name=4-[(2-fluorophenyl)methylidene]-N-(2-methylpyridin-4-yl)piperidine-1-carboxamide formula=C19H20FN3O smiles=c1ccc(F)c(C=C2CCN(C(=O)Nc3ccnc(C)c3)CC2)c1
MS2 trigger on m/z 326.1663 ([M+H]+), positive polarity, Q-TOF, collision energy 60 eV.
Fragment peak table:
Big peaks	135.0558 [C7H7N2O+]
Mid-size peaks	146.0529 [C10H7F+],119.0244 [C6H3N2O+],109.0453 [C7H6F+]
Small peaks	160.0682 [C11H9F+],159.0609 [C11H8F+],147.0602 [C10H8F+],134.0481 [C7H6N2O+],133.0447 [C9H6F+],127.0545 [C10H7+],110.0589,107.0609 [C6H7N2+],80.0501
